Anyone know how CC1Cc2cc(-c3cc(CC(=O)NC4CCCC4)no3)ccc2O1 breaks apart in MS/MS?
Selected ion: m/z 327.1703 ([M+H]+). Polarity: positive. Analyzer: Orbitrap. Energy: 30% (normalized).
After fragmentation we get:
86.096 <0.22> <C5H12N+>
161.060 <0.40>
186.091 <0.22> <C12H12NO+>
214.086 <0.48> <C13H12NO2+>
241.097 <0.81> <C14H13N2O2+>
242.081 <1.00> <C14H12NO3+>
259.108 <0.81> <C14H15N2O3+>
327.170 <0.28> <C19H23N2O3+>
